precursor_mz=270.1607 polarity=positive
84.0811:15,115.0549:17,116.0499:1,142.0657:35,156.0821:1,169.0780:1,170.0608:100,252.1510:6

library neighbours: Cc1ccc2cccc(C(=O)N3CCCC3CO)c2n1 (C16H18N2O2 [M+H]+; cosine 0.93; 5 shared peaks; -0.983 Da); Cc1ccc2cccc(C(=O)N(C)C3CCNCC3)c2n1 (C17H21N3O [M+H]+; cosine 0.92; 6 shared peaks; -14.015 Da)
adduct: [M+H]+
formula: C16H19N3O
neutral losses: H2O (water) to 252.1510
name: 1-[1-(2-methylquinoline-8-carbonyl)pyrrolidin-2-yl]methanamine
smiles: Cc1ccc2cccc(C(=O)N3CCCC3CN)c2n1
instrument: Bruker timsTOF Pro 2
collision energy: 40 eV
ccs: 255.7
